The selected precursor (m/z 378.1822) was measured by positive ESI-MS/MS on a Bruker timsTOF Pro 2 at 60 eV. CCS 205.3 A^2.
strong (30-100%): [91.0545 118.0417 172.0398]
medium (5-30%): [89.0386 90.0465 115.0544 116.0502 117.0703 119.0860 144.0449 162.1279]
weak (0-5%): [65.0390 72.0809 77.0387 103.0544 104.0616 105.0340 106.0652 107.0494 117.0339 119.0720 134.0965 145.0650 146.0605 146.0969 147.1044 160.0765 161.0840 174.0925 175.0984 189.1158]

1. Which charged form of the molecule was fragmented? [M+H]+
2. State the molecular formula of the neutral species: C22H23N3O3
3. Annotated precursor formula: C22H24N3O3+
4. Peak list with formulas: 172.0398 C10H6NO2+, 144.0449 C9H6NO+, 91.0545 C7H7+, 90.0465 C7H6+, 89.0386 C7H5+
5. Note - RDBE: 13
6. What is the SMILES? CCN(CC)C(=O)c1ccc(CNC(=O)c2ccc(-c3cnco3)cc2)cc1
7. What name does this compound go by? N-{[4-(diethylcarbamoyl)phenyl]methyl}-4-(1,3-oxazol-5-yl)benzamide
